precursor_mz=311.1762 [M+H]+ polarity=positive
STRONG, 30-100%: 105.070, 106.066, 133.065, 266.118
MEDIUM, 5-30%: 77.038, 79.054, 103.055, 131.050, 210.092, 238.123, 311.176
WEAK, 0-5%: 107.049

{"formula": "C19H22N2O2", "fragments": "266.118 C17H16NO2+; 133.065 C9H9O+; 105.070 C8H9+", "diagnostic_ions": "77.038 = phenyl", "smiles": "CCNCc1ccccc1NC(=O)C1CCOc2ccccc21", "name": "N-{2-[(ethylamino)methyl]phenyl}-3,4-dihydro-2H-1-benzopyran-4-carboxamide", "instrument": "Bruker timsTOF Pro 2", "collision_energy": "stepped 20/40/60 eV", "ccs": "174.4"}
